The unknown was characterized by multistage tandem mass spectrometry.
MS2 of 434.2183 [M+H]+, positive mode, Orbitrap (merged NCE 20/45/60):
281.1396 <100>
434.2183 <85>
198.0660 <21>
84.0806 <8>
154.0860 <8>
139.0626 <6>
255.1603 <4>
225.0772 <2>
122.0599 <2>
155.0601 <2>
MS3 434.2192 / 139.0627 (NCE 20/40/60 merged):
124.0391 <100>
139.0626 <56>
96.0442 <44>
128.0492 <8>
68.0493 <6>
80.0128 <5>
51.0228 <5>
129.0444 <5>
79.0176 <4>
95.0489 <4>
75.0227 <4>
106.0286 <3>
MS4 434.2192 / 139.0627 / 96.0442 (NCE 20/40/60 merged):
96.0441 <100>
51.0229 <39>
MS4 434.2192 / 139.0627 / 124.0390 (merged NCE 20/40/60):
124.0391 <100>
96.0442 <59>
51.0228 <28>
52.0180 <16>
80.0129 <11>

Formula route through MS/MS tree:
C24H28N5O3+, minus C17H19N4O gives C7H9NO2+, minus C2H3O gives C5H6NO+
C24H28N5O3+, minus C17H19N4O gives C7H9NO2+, minus CH3 gives C6H6NO2+
{"formula": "C24H27N5O3", "name": "3-(2,4-DIMETHOXYPHENYL)-1-{3-[6-(PIPERIDIN-1-YL)PYRIDAZIN-3-YL]PHENYL}UREA", "smiles": "COc1ccc(NC(=O)Nc2cccc(-c3ccc(N4CCCCC4)nn3)c2)c(OC)c1"}
